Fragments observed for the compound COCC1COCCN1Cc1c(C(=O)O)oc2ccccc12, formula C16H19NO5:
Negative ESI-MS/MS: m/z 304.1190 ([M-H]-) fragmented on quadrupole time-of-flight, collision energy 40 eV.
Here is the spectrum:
mz = { 198.091, 184.075, 158.061, 157.065, 156.058, 147.046, 119.050, 93.035 };
relInt = { 4, 7, 11, 8, 5, 100, 98, 6 };
annotation = ["C13H12NO-", "C12H10NO-", "C10H8NO-", "C11H9O-", "C11H8O-", "C9H7O2-", "C8H7O-", "C6H5O-"]
CCS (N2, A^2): 172.5
